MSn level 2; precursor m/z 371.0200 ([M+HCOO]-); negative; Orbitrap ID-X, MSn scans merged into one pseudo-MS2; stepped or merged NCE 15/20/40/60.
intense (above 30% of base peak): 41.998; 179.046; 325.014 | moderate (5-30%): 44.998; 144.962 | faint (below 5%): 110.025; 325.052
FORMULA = C14H12Cl2N2O3
DIAGNOSTIC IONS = 41.998 = cyanate
RDBE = 9
SMILES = O=C(NCCNC(=O)c1ccc(Cl)cc1Cl)c1ccco1
NAME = N-(2-{[(2,4-dichlorophenyl)carbonyl]amino}ethyl)furan-2-carboxamide
